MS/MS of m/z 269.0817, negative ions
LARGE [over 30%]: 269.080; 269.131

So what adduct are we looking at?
[M-H]-
Formula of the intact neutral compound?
C16H14O4
Instrument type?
Orbitrap ID-X
CE:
NCE 20%
